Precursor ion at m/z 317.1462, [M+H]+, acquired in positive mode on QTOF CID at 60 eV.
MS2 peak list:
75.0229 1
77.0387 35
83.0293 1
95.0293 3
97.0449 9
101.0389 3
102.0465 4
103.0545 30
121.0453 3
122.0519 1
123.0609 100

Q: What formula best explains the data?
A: C18H18F2N2O
Q: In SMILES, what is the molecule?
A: Cc1cc(CNC2CCN(c3ccccc3F)C2=O)ccc1F
Q: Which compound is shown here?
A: 3-{[(4-fluoro-3-methylphenyl)methyl]amino}-1-(2-fluorophenyl)pyrrolidin-2-one
